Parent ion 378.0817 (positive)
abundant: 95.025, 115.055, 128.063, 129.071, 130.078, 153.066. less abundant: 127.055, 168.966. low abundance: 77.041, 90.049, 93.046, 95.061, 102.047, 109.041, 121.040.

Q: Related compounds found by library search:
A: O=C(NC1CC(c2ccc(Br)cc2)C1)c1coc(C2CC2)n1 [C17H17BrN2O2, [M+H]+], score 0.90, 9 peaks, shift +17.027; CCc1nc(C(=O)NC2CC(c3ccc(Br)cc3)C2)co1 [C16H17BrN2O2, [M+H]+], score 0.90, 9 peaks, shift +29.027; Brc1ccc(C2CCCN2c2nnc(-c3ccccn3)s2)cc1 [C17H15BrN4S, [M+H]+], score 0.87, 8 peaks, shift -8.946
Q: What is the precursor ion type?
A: [M+H]+
Q: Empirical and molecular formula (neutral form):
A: C17H20BrN3O2
Q: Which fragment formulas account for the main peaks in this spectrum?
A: 130.078 C10H10+; 129.071 C10H9+; 128.063 C10H8+; 115.055 C9H7+; 95.025 C4H3N2O+
Q: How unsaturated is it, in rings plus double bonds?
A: 9
Q: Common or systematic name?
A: 1-(2-methoxyethyl)-N-[(1r,3r)-3-(4-bromophenyl)cyclobutyl]-1H-pyrazole-3-carboxamide
Q: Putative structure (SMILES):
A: COCCn1ccc(C(=O)NC2CC(c3ccc(Br)cc3)C2)n1
Q: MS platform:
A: Bruker timsTOF Pro 2
Q: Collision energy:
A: 60 eV
Q: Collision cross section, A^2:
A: 193.5
